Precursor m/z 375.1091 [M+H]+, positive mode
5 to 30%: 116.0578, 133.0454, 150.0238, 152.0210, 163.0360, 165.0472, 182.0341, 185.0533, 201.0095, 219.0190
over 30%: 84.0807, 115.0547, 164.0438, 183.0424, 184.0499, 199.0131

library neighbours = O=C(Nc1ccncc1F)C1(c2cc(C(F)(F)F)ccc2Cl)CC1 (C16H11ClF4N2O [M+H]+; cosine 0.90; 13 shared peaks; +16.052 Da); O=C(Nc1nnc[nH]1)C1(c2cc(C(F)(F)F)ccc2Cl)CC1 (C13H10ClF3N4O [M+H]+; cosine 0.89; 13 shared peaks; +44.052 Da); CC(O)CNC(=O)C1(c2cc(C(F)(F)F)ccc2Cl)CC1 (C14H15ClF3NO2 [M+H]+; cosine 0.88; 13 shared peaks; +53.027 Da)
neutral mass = 374.1009
formula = C17H18ClF3N2O2
smiles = O=C1NCCCCC1NC(=O)C1(c2cc(C(F)(F)F)ccc2Cl)CC1
instrument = Bruker timsTOF Pro 2
collision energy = 60 eV
ccs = 182.1
